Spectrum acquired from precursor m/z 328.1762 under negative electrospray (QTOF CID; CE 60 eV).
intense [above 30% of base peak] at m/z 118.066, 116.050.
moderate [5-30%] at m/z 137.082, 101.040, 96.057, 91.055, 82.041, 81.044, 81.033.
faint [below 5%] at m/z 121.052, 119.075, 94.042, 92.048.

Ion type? [M-H]-
Enter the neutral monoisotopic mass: 329.1852
PRECURSOR_FORMULA: C17H22N5O2-
Peak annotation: 137.082 C6H9N4-; 118.066 C8H8N-; 116.050 C8H6N-; 101.040 C8H5-; 96.057 C4H6N3-; 91.055 C7H7-; 82.041 C3H4N3-; 81.033 C5H5O-
Anyone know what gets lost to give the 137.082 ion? C11H13NO2
Formula: C17H23N5O2
RDB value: 9
What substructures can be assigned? urea, benzene ring
What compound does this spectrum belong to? 1-(2-ethoxy-2-phenylethyl)-3-{5H,6H,7H,8H-[1,2,4]triazolo[1,5-a]pyridin-6-yl}urea
Structure, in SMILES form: CCOC(CNC(=O)NC1CCc2ncnn2C1)c1ccccc1
